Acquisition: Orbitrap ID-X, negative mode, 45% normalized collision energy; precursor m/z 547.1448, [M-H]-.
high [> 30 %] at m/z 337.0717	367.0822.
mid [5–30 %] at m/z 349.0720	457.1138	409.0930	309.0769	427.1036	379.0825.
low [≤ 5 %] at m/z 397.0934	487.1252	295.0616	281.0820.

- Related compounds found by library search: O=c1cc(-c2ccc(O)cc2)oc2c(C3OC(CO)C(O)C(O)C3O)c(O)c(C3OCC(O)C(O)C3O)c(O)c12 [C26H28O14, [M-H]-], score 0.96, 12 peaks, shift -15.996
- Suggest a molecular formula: C26H28O13
- Label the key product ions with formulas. 367.0822 C20H15O7-; 349.0720 C20H13O6-; 337.0717 C19H13O6-
- Which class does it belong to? Phenylpropanoids and polyketides > Flavonoids
- Structural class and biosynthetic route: Shikimates and Phenylpropanoids; Flavonoids
- What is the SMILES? O=c1cc(-c2ccccc2)oc2c(C3OC(CO)C(O)C(O)C3O)c(O)c(C3OCC(O)C(O)C3O)c(O)c12
- Common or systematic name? Chrysin 6-C-arabinoside 8-C-glucoside
- Anyone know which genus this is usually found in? Scutellaria
